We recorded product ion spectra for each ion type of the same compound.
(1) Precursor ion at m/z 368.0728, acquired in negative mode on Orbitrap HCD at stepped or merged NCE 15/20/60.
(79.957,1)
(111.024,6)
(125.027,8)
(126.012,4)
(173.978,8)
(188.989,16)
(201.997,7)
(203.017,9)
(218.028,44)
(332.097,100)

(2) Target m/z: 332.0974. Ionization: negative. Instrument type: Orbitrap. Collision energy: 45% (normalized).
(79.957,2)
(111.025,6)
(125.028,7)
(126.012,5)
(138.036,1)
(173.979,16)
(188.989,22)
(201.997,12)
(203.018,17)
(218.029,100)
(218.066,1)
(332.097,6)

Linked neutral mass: 333.1034 from 368.0728 as [M+Cl]-; 333.1047 from 332.0974 as [M-H]-
1. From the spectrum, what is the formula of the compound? C14H20FNO5S
2. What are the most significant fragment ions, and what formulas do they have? from the [M-H]- precursor, 218.029 C8H9FNO3S-; 111.025 C6H4FO-
3. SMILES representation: CCOc1ccc(S(=O)(=O)NCC2(O)CCOCC2)cc1F
